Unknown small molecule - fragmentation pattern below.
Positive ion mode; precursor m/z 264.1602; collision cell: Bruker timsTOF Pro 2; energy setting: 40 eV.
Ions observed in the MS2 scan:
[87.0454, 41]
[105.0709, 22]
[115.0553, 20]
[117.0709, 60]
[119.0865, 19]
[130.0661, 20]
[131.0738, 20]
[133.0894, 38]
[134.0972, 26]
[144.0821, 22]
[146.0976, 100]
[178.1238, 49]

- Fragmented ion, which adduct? [M+H]+
- Molecular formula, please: C15H21NO3
- Output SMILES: Cc1ccccc1C1CN(CCCC(=O)O)CCO1
